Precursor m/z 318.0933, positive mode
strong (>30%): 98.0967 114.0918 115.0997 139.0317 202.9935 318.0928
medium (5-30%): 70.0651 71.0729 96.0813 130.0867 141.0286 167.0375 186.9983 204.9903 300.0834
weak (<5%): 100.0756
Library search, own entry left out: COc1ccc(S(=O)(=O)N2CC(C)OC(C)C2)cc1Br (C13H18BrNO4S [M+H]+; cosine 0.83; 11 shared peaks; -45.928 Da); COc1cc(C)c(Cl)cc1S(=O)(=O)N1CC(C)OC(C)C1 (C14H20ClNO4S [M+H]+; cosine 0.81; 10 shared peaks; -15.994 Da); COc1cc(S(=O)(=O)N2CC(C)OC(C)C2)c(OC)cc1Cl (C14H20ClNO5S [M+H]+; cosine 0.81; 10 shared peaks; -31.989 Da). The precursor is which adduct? [M+H]+. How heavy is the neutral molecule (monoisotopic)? 317.0852. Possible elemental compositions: C9H17F2N3O5S (+1.0 ppm), C14H20ClNO3S (+2.5 ppm), C11H18ClF2NO5 (+5.9 ppm); 58 CHNOPSFCl formulas within 10 ppm. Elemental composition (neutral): C14H20ClNO3S. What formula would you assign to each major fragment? 202.9935 C8H8ClO2S+; 139.0317 C8H8Cl+; 115.0997 C6H13NO+; 114.0918 C6H12NO+; 98.0967 C6H12N+. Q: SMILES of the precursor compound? Cc1cc(S(=O)(=O)N2CC(C)OC(C)C2)c(C)cc1Cl. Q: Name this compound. 4-(4-chloro-2,5-dimethylbenzenesulfonyl)-2,6-dimethylmorpholine. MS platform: Bruker timsTOF Pro 2. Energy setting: 20 eV. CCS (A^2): 168.0.
